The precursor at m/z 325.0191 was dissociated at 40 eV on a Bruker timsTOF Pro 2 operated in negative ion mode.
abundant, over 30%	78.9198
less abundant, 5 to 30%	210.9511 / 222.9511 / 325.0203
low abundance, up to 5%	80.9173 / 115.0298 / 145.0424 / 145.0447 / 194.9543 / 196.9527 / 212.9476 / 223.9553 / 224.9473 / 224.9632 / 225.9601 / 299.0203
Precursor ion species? [M-H]-
So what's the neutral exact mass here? 326.0266
Any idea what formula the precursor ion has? C13H14BrN2O3-
Which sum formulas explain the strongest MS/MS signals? 222.9511 C8H4BrN2O-; 210.9511 C7H4BrN2O-; 78.9198 Br-
m/z 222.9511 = C8H4BrN2O-
Assign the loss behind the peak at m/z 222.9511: C5H10O2
Identify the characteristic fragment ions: 78.9198 = bromide
What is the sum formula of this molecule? C13H15BrN2O3
From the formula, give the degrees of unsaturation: 7
Notes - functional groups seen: amide; lactam; methoxy; benzene ring; aryl bromide
Structure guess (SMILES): CCC(OC)C(=O)N1CC(=O)Nc2ccc(Br)cc21
